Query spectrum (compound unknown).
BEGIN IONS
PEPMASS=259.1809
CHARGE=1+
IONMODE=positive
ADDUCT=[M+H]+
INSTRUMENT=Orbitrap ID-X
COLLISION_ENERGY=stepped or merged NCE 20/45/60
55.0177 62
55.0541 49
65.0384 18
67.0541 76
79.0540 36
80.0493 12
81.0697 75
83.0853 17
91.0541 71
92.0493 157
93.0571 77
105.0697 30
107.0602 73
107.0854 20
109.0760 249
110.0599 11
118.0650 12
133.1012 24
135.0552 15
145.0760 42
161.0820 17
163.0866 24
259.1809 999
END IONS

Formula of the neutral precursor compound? C16H22N2O. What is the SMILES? O=C(NCc1cccnc1)C1CC1C1CCCCC1.
